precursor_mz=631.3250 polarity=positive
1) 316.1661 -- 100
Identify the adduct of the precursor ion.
[2M+H]+
Which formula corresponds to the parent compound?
C17H21N3O3
Assign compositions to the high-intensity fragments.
316.1661 C17H22N3O3+
Instrument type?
Bruker timsTOF Pro 2
Energy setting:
20 eV
Collision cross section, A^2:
235.9
